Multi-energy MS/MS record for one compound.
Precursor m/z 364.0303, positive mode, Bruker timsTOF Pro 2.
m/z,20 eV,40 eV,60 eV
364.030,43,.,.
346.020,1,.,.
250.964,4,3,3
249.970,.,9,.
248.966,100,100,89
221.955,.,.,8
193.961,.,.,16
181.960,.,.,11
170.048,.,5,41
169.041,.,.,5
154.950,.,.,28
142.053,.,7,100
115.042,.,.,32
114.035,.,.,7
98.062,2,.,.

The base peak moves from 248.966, C10H6BrN2O+, at the lowest energy to 142.053, C9H6N2+, at the highest.
What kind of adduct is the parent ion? [M+H]+. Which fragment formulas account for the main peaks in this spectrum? 248.966 C10H6BrN2O+, 170.048 C10H6N2O+, 154.950 C6H4Br+, 142.053 C9H6N2+. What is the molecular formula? C15H14BrN3O3. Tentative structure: O=C(O)C1CCN(C(=O)c2cnn(-c3cccc(Br)c3)c2)C1.
